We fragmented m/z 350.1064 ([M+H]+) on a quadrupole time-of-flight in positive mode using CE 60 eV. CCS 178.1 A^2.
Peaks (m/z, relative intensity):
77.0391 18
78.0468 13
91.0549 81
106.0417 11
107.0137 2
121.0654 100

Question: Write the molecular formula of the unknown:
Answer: C17H19NO5S
Question: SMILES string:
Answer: COc1cccc(CN(C)S(=O)(=O)c2ccc3c(c2)OCCO3)c1
